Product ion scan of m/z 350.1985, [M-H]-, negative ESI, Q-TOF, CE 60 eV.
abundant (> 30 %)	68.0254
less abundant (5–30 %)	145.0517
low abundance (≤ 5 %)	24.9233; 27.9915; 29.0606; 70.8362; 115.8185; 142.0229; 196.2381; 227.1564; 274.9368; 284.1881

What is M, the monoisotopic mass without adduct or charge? 351.2059. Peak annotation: 145.0517 C7H5N4-; 68.0254 C2H2N3-. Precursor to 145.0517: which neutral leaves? C13H19NO. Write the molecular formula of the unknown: C20H25N5O. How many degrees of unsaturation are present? 11. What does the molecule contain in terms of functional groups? amide; pyridine. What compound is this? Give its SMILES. CC(NC(=O)c1ccc(-n2cncn2)nc1)C12CC3CC(CC(C3)C1)C2. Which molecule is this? N-[1-(adamantan-1-yl)ethyl]-6-(1H-1,2,4-triazol-1-yl)pyridine-3-carboxamide.
